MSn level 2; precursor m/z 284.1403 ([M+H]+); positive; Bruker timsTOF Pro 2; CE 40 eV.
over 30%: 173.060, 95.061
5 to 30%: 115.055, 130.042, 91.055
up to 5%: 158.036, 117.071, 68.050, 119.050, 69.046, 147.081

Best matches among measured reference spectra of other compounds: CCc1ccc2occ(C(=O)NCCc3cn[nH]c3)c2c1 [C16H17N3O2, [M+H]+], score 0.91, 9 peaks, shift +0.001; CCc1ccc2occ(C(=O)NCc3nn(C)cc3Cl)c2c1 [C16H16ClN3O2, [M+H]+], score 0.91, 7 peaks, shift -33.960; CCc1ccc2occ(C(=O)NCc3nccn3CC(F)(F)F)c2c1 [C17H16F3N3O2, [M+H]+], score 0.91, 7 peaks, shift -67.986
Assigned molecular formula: C16H17N3O2
Precursor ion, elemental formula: C16H18N3O2+
Detected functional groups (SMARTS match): amide, benzene ring, furan, pyrazole
Report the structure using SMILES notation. CCc1ccc2occ(C(=O)NC(C)c3cc[nH]n3)c2c1
